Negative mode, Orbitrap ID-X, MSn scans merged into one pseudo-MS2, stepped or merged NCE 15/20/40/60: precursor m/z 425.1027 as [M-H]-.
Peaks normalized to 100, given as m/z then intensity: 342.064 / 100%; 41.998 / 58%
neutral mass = 426.1095
candidate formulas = C13H21Cl2FN8O3 (+0.5 ppm), C21H19ClN4O4 (+1.2 ppm), C19H16ClFN8O (-4.7 ppm); 130 CHNOPSFCl formulas within 5 ppm
formula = C21H19ClN4O4
fragments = 342.064 C17H13ClN3O3-; 41.998 CNO-
diagnostic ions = 41.998 = cyanate
smiles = COc1cc2nccc(Oc3ccc(NC(=O)NC4CC4)c(Cl)c3)c2cc1C(N)=O
name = Lenvatinib
